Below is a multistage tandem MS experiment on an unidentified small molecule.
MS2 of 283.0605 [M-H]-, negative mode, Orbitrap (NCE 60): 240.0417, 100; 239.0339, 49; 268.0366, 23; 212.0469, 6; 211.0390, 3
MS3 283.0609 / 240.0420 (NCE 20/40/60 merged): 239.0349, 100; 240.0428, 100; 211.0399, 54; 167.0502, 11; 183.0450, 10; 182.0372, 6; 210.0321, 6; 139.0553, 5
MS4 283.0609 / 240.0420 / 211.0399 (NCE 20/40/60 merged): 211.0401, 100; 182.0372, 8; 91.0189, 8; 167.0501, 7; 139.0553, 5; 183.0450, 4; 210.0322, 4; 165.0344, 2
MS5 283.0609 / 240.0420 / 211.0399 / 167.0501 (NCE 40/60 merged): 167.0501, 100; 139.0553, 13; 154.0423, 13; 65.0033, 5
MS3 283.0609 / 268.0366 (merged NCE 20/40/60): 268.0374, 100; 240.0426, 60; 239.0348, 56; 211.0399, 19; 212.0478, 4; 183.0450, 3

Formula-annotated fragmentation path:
C16H11O5-, minus C2H3O gives C14H8O4-, minus CHO gives C13H7O3-, minus CO2 gives C12H7O-
C16H11O5-, minus CH3 gives C15H8O5-
Formula: C16H12O5
Smiles: COc1c(O)c(C)cc2c1C(=O)c1c(O)cccc1C2=O
Name: Obtusifolin
Main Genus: Senna
